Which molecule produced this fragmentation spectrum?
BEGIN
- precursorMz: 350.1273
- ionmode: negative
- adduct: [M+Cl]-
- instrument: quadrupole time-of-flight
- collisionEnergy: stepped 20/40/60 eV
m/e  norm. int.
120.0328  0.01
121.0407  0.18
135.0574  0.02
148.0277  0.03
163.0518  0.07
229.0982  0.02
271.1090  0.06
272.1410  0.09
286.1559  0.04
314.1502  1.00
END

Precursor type [M+Cl]-; M(neutral) = 350.1273 - 34.9694 = 315.1579 Da.
Accurate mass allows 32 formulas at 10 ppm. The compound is C17H21N3O3 (-1.2 ppm, 9 rings plus double bonds).
Major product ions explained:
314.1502 C17H20N3O3-, loss of hydrogen chloride (ClH)
286.1559 C16H20N3O2-, loss of CHClO
272.1410 C15H18N3O2-, loss of C2H3ClO
271.1090 C15H15N2O3-, loss of C2H6ClN
163.0518 C8H7N2O2-, loss of C9H14ClNO
121.0407 C6H5N2O-, loss of C11H16ClNO2
Fragment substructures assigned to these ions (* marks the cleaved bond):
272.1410 *Nc1ccc(NC(=O)C23CCCCC2CNC3)cc1O*
271.1090 *C1CCCCC1(*)C(=O)Nc1ccc2c(c1)OCC(=O)N2
163.0518 *Nc1ccc2c(c1)OCC(=O)N2
The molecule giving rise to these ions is N1C(=O)COc2cc(NC(=O)C34CCCCC3CNC4)ccc21 (C17H21N3O3).
